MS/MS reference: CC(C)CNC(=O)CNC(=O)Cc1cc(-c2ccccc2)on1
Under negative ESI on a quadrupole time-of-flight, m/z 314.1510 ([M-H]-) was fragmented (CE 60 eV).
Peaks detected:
65.9995 <4>[C3NO-] 77.0405 <3>[C6H5-] 81.0458 <3>[C4H5N2-] 95.0256 <5>[C4H3N2O-] 102.0354 <47> 103.0569 <7>
126.0354 <2>[C9H4N-] 142.0653 <5>[C10H8N-] 144.0459 <100>[C9H6NO-] 145.0301 <3> 158.0547 <3> 167.0623 <7>[C11H7N2-]
169.0780 <3>[C11H9N2-] 199.0519 <4>[C11H7N2O2-]
CCS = 182.7
